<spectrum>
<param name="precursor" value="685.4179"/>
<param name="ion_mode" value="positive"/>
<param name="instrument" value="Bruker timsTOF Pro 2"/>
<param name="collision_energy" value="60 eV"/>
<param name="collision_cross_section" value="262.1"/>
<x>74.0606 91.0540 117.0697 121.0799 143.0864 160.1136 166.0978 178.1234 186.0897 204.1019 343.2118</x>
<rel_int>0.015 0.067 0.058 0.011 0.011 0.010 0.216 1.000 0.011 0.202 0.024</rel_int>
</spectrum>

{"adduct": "[2M+H]+", "formula": "C19H26N4O2", "groups": "urea; benzene ring; morpholine; pyrazole", "smiles": "Cc1[nH]ncc1CCCNC(=O)N1CCOC(Cc2ccccc2)C1", "name": "2-benzyl-N-[3-(5-methyl-1H-pyrazol-4-yl)propyl]morpholine-4-carboxamide"}
